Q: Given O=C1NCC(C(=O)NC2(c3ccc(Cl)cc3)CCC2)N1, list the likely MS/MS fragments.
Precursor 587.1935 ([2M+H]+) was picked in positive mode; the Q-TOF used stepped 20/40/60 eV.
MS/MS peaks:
165.047	989	C10H10Cl+
137.016	276	C8H6Cl+
130.062	999	C4H8N3O2+
129.070	102	C10H9+
101.035	59	C3H5N2O2+
85.039	236	C3H5N2O+
CCS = 219.1
